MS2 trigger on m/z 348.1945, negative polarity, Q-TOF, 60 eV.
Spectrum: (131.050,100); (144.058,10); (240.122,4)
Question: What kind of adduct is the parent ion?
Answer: [M-H]-
Question: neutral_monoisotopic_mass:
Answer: 349.2015
Question: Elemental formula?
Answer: C19H23N7
Question: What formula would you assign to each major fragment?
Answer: 144.058 C8H6N3-; 131.050 C7H5N3-
Question: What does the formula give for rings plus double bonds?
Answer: 12
Question: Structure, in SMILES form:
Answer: Cc1cc(CNc2nc3ccccc3n2CCCn2ccnc2)n(C)n1
